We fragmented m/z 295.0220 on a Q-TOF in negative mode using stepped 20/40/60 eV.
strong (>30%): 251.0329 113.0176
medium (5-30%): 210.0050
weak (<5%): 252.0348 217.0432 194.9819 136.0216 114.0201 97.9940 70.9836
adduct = [M-H]-
neutral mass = 296.0289
precursor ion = C12H11N2O3S2-
fragments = 251.0329 C11H11N2OS2-, 113.0176 C4H5N2S-
neutral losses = CO2 (carbon dioxide) to 251.0329
formula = C12H12N2O3S2
rdbe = 8
groups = carboxylic acid, amide, thiophene, thiazole
smiles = CC(C(=O)NCc1nc(C(=O)O)cs1)c1cccs1
name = 2-{[2-(thiophen-2-yl)propanamido]methyl}-1,3-thiazole-4-carboxylic acid
